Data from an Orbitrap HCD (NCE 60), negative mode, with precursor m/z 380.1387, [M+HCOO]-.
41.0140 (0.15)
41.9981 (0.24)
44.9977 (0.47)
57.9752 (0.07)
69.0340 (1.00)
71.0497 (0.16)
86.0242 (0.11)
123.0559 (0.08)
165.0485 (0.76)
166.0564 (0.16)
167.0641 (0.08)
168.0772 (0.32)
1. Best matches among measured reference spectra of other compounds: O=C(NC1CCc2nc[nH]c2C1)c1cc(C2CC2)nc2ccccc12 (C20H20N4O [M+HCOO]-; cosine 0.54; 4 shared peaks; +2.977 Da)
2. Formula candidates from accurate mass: C9H24Cl2FN7O (+0.5 ppm), C10H21F4N5OS (+0.6 ppm), C15H21N5O2S (-3.3 ppm), C12H23Cl2N7 (+3.9 ppm); 24 CHNOPSFCl formulas within 5 ppm
3. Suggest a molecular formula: C15H21N5O2S
4. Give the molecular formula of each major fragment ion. 71.0497 C4H7O-; 69.0340 C4H5O-; 41.9981 CNO-
5. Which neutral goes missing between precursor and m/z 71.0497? C12H15N5O3S
6. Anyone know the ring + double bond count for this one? 8
7. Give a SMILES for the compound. NC(=O)C1(O)CCN(c2nn3cc(C4CCCC4)nc3s2)CC1
